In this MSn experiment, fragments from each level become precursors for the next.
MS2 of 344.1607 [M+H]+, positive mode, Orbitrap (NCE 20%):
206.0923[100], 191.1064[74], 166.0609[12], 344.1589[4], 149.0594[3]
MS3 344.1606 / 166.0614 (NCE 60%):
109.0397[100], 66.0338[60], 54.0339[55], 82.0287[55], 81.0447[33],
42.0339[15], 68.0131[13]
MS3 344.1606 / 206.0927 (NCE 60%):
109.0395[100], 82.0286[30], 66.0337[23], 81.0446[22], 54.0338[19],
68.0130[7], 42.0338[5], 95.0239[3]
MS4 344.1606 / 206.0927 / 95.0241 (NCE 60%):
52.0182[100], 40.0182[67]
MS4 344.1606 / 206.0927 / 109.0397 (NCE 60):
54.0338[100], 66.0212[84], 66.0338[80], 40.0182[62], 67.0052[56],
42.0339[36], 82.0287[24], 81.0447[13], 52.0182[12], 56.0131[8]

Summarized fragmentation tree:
C18H22N3O4+, minus C11H14O2 gives C7H8N3O2+
C18H22N3O4+, minus C8H10O2 gives C10H12N3O2+, minus C6H9NO gives C4H3N2O+
C18H22N3O4+, minus C8H10O2 gives C10H12N3O2+, minus C5H7NO gives C5H5N2O+
1. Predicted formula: C18H21N3O4
2. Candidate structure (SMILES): c1(C(=O)N2CCCC2c2cc(OC)ccc2OC)ccnc(OC)n1
